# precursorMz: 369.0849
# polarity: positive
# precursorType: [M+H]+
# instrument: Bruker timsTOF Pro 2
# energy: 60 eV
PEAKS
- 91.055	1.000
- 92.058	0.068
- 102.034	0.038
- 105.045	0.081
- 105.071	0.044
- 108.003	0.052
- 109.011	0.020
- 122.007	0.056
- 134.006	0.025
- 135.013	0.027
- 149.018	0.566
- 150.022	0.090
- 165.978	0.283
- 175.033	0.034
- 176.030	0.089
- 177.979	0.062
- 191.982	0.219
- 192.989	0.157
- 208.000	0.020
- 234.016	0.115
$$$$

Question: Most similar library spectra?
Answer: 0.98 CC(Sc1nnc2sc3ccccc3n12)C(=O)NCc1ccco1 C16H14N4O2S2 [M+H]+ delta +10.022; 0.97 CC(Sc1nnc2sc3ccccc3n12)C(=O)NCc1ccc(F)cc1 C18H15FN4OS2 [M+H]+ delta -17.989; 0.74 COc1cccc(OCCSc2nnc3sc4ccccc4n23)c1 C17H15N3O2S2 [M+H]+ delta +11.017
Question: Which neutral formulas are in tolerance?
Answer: C18H16N4OS2 (+2.9 ppm), C8H22Cl2N6O4S (-6.5 ppm), C16H26Cl2OS2 (-7.0 ppm); 158 CHNOPSFCl formulas within 10 ppm
Question: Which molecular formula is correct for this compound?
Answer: C18H16N4OS2
Question: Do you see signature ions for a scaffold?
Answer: 91.055 = benzyl/tropylium
Question: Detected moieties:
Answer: amide; thioether; benzene ring; thiazole
Question: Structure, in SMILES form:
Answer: CC(Sc1nnc2sc3ccccc3n12)C(=O)NCc1ccccc1
